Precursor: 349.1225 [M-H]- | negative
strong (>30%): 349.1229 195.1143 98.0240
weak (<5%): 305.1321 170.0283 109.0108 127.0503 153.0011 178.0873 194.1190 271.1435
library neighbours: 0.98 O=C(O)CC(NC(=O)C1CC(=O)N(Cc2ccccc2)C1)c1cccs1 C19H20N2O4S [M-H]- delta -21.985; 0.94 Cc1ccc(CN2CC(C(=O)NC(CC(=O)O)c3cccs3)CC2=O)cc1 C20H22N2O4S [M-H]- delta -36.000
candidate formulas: C17H22N2O4S (-0.7 ppm), C13H26F3O3PS (+1.5 ppm), C18H18N6S (-4.5 ppm), C15H27O5PS (-5.4 ppm); 80 CHNOPSFCl formulas within 10 ppm
formula: C17H22N2O4S
fragments: 305.1321 C16H21N2O2S-; 195.1143 C10H15N2O2-; 98.0240 C4H4NO2-
groups: carboxylic acid, amide, lactam, thiophene
smiles: O=C(O)CC(NC(=O)C1CC(=O)N(C2CCCC2)C1)c1cccs1
name: 3-[(1-cyclopentyl-5-oxopyrrolidin-3-yl)formamido]-3-(thiophen-2-yl)propanoic acid
instrument: Bruker timsTOF Pro 2
collision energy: 20/40/60 eV combined
ccs: 186.9
